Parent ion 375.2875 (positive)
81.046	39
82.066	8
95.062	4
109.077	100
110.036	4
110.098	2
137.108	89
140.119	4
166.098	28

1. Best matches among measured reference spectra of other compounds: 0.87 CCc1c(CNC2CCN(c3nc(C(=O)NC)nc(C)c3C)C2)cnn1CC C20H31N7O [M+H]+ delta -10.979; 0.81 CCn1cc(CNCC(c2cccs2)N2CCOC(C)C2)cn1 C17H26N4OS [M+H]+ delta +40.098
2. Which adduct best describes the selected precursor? [M+H]+
3. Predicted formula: C20H34N6O
4. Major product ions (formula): 137.108 C8H13N2+; 109.077 C6H9N2+; 81.046 C4H5N2+
5. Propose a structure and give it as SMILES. CCC(NC(=O)Nc1cc(C(C)(C)C)nn1C(C)(C)C)c1cnn(CC)c1
6. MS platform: Bruker timsTOF Pro 2
7. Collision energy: 60 eV
8. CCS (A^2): 199.1
